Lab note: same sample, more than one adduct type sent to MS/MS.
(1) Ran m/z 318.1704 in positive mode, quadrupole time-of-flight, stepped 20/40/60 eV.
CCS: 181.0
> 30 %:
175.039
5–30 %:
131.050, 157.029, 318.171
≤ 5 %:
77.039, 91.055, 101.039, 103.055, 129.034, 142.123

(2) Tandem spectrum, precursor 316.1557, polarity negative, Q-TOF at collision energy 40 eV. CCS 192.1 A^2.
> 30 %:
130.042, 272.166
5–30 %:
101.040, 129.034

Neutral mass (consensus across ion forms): 317.1631 from 318.1704 as [M+H]+, 317.1630 from 316.1557 as [M-H]-
formula: C18H23NO4
fragments: from the [M-H]- precursor, 272.166 C17H22NO2-; 130.042 C9H6O-; 129.034 C9H5O-; 101.040 C8H5-
smiles: CC(C)C1CN(Cc2ccc3oc(C(=O)O)cc3c2)CCCO1
